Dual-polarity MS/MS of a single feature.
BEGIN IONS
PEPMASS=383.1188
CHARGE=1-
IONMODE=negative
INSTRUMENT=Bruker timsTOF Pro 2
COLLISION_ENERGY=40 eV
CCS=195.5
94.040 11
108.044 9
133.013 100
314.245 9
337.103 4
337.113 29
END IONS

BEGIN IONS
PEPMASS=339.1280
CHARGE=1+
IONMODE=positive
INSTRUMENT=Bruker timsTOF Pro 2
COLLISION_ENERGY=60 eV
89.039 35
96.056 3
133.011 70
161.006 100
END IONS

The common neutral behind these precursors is 338.1206 from 383.1188 as [M+HCOO]-, 338.1207 from 339.1280 as [M+H]+.
Formula	C18H18N4OS
Fragments	from the [M+HCOO]- precursor, 337.113 C18H17N4OS-, 133.013 C8H5S-, 108.044 C6H6NO-, 94.040 C4H4N3-
Name	N-[1-(1-benzothiophene-2-carbonyl)piperidin-4-yl]pyridazin-3-amine
Smiles	O=C(c1cc2ccccc2s1)N1CCC(Nc2cccnn2)CC1
